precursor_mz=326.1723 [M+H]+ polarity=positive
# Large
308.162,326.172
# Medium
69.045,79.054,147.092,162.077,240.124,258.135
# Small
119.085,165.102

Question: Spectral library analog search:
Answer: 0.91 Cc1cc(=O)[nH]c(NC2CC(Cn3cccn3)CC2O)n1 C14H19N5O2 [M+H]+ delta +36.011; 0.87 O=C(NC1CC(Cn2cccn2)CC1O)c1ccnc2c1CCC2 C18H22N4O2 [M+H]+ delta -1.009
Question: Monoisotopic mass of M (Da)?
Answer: 325.1651
Question: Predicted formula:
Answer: C16H19N7O
Question: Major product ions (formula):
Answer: 308.162 C16H18N7+; 240.124 C13H14N5+; 69.045 C3H5N2+
Question: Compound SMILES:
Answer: OC1CC(Cn2cccn2)CC1Nc1nccc(-n2ccnc2)n1
Question: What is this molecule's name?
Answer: rac-(1R,2R)-2-{[4-(1H-imidazol-1-yl)pyrimidin-2-yl]amino}-4-[(1H-pyrazol-1-yl)methyl]cyclopentan-1-ol
Question: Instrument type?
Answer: Orbitrap ID-X
Question: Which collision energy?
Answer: NCE 20%
